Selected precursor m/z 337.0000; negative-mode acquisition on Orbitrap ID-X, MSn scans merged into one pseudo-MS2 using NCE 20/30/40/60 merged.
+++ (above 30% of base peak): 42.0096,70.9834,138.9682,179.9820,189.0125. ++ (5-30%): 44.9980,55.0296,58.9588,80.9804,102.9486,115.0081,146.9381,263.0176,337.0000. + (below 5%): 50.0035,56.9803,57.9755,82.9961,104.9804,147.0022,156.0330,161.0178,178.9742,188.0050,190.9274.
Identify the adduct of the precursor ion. [M-H]-
Monoisotopic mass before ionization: 338.0078
Which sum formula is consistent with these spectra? C11H10N6OS3
Propose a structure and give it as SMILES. c1(-c2cccs2)csc(NC(=O)CSc2nnnn2C)n1
